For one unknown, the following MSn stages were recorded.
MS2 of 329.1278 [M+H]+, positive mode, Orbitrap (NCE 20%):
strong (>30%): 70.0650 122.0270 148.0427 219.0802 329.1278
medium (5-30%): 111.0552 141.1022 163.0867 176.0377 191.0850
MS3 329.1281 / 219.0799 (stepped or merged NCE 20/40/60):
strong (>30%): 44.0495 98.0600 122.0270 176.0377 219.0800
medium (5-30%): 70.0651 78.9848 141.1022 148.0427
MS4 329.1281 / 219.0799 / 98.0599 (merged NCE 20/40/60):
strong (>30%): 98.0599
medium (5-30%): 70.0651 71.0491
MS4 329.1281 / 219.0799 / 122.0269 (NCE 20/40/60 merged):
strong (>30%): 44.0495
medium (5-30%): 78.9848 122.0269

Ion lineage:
C13H21N4O4S+, minus C5H6N2O gives C8H15N2O3S+, minus C3H7NO2S gives C5H8NO+
C13H21N4O4S+, minus C5H6N2O gives C8H15N2O3S+, minus C5H7NO gives C3H8NO2S+
formula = C13H20N4O4S
smiles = N1(C(=O)CN(C)S(C)(=O)=O)CCC(Oc2ccc(C)nn2)C1
